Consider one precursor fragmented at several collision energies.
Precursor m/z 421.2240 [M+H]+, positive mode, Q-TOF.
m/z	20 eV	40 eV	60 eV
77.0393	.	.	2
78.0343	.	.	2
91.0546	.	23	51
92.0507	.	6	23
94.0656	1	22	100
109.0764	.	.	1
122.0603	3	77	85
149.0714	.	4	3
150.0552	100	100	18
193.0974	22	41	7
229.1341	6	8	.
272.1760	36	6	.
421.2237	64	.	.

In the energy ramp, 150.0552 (C8H8NO2+) starts as the base peak and 94.0656 (C6H8N+) ends as it.
formula	C24H28N4O3
smiles	Cc1ccn(CC(=O)N2CCOCC2c2c(C)nn(Cc3ccccc3)c2C)c(=O)c1
